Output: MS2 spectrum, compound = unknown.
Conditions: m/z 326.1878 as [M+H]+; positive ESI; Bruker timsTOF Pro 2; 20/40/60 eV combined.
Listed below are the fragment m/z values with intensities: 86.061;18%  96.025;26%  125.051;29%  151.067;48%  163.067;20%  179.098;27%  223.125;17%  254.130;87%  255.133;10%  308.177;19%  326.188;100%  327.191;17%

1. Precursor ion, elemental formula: C16H25FN3O3+
2. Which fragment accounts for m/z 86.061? C4H8NO+
3. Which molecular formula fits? C16H24FN3O3
4. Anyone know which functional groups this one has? amide, aniline nitrogen, pyridine, morpholine, aryl fluoride
5. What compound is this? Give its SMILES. O=C(COCC1CN(c2ccc(F)cn2)CC(C)(C)O1)N(C)C
